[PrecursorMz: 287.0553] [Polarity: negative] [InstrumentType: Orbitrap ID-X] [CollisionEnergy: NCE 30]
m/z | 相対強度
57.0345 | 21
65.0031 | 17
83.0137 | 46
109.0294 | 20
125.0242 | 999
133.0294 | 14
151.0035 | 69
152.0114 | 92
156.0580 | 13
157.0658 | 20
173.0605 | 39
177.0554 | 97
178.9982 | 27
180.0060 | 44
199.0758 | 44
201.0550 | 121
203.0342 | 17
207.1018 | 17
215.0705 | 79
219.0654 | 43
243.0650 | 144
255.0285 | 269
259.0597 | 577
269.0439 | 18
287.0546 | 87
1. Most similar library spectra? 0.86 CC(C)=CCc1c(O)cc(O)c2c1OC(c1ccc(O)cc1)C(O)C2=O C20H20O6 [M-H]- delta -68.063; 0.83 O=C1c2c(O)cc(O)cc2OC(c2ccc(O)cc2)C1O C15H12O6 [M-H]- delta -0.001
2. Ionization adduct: [M-H]-
3. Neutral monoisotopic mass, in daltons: 288.0634
4. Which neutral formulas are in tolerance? C9H13FN6S2 (-0.5 ppm), C15H12O6 (-2.8 ppm), C7H14ClFN4O5 (-3.8 ppm); 25 CHNOPSFCl formulas within 5 ppm
5. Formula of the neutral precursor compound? C15H12O6
6. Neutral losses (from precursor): CO (carbon monoxide) to 259.0597
7. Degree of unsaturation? 10
8. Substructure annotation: ketone, phenol, alcohol, benzene ring
9. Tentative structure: O=C1c2c(O)cc(O)cc2OC1(O)Cc1ccc(O)cc1
10. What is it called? Maesopsin
11. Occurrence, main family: Rhamnaceae
